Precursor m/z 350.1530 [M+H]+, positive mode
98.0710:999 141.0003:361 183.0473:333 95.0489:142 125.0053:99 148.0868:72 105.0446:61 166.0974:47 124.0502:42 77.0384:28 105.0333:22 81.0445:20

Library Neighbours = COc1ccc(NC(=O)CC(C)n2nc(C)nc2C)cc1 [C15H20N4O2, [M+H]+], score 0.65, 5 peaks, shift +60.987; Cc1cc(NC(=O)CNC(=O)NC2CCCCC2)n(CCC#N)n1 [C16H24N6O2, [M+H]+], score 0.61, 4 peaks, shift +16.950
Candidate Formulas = C15H25FNO5P (+0.8 ppm), C17H23N3O3S (-0.8 ppm), C11H24N7O2PS (+2.1 ppm), C17H21ClFN5 (-3.5 ppm), C12H18F3N7O2 (-4.8 ppm); 32 CHNOPSFCl formulas within 5 ppm
Formula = C17H23N3O3S
Fragments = 183.0473 C9H11O2S+, 141.0003 C6H5O2S+, 98.0710 C4H8N3+
Smiles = Cc1cc(NC(=O)CCCS(=O)(=O)c2ccccc2)n(C(C)C)n1
Instrument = Orbitrap ID-X
Collision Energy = 60% (normalized)
